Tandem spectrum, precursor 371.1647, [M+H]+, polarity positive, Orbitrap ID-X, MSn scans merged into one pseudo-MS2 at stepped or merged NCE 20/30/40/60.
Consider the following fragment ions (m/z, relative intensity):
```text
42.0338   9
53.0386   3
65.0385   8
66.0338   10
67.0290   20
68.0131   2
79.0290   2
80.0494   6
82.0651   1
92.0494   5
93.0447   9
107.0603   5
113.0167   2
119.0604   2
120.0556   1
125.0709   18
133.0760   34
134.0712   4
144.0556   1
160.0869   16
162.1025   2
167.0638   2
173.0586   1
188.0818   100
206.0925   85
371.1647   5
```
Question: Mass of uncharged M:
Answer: 370.1576
Question: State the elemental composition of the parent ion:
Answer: C18H23N6OS+
Question: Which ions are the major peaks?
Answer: 188.0818 C10H10N3O+; 160.0869 C9H10N3+; 125.0709 C6H9N2O+; 66.0338 C4H4N+; 42.0338 C2H4N+
Question: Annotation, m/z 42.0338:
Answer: C2H4N+
Question: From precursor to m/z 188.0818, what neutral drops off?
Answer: C8H13N3S
Question: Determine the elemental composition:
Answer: C18H22N6OS
Question: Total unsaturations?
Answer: 11
Question: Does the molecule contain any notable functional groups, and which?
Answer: amide; piperidine; pyrazole; thiazole; pyrimidine
Question: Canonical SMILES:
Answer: Cc1cc(C)n2nc(C)c(C(=O)NC3CCN(c4nccs4)CC3)c2n1
